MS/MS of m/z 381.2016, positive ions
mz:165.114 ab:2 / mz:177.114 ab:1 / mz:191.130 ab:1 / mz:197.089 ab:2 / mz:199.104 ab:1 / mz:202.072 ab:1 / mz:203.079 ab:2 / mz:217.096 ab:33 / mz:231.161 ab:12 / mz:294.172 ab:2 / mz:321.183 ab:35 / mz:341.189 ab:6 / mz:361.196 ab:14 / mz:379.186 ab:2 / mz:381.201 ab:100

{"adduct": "[M+H]+", "formula": "C18H23F3N6", "fragments": "361.196 C18H23F2N6+; 341.189 C18H22FN6+; 321.183 C18H21N6+; 231.161 C13H19N4+; 217.096 C10H12F3N2+", "neutral_losses": "FH (hydrogen fluoride) to 361.196", "rdbe": "9", "smiles": "Cn1cc(C(F)(F)F)nc1C1CCCN(c2cc(N3CCCC3)ncn2)C1", "name": "4-{3-[1-methyl-4-(trifluoromethyl)-1H-imidazol-2-yl]piperidin-1-yl}-6-(pyrrolidin-1-yl)pyrimidine", "instrument": "Bruker timsTOF Pro 2", "collision_energy": "40 eV", "ccs": "180.8"}
